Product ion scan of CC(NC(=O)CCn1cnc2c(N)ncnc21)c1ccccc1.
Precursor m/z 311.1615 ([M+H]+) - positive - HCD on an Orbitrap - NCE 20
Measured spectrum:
72.044 142 C3H6NO+
105.070 73 C8H9+
136.062 150 C5H6N5+
176.107 42 C11H14NO+
190.073 38 C8H8N5O+
207.099 30 C8H11N6O+
311.162 999 C16H19N6O+
